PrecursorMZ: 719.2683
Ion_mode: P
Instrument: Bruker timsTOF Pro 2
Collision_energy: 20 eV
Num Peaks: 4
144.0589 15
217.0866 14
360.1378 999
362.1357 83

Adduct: [2M+H]+
Formula: C18H21N3O3S
Rdbe: 10
Smiles: COc1ccc2c(c1)C1(CCO2)CC1C(=O)NC(C)c1nnc(C)s1
